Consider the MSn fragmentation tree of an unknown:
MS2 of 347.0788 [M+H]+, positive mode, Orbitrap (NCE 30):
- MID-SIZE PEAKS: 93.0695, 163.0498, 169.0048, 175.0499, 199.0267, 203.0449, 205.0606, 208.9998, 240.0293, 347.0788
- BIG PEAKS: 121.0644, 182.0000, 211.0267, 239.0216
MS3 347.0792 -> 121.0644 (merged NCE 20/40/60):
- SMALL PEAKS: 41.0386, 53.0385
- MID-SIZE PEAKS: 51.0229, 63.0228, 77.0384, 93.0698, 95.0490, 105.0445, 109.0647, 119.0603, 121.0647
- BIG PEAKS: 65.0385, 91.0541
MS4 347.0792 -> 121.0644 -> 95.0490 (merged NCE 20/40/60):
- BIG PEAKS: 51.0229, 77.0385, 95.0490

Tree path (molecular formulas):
C17H16ClN2O4+ -(C9H7ClN2O3)-> C8H9O+ -(C2H2)-> C6H7O+
FORMULA: C17H15ClN2O4
SMILES: c1(C)ccc(OCC(=O)NN=Cc2cc3c(cc2Cl)OCO3)cc1
NAME: N'-[(6-chloro-1,3-benzodioxol-5-yl)methylene]-2-(4-methylphenoxy)acetohydrazide
